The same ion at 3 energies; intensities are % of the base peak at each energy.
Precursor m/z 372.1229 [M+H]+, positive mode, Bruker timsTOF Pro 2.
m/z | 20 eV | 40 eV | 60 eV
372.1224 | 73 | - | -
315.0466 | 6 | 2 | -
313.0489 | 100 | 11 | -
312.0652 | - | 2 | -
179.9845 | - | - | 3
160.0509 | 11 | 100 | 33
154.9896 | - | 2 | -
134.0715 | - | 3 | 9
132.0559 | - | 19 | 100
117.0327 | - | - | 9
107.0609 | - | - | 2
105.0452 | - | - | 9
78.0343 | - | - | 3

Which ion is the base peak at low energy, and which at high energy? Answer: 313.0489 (C15H10ClN4O2+) and 132.0559 (C7H6N3+), respectively.
Fragments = 313.0489 C15H10ClN4O2+; 160.0509 C8H6N3O+; 132.0559 C7H6N3+
Formula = C18H18ClN5O2
Smiles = CCCNC(=O)c1ccc(NC(=O)c2cncc3ncn(C)c23)cc1Cl
Name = N-[3-chloro-4-(propylcarbamoyl)phenyl]-1-methyl-1H-imidazo[4,5-c]pyridine-7-carboxamide
